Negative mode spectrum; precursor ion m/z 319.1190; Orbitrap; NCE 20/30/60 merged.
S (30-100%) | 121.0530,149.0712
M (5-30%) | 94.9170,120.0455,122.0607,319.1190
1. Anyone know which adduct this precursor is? [M-H]-
2. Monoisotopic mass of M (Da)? 320.1273
3. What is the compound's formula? C18H16N4O2
4. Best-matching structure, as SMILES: O=C(Cn1nc(C2CC2)ccc1=O)Nc1cccc2ncccc12
